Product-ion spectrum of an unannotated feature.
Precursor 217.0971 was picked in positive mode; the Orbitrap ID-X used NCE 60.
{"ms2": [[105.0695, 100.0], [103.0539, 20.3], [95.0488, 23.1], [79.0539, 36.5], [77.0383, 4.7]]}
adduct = [M+H]+
formula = C12H12N2O2
smiles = Cc1cccc(Cn2cc(C(=O)O)cn2)c1
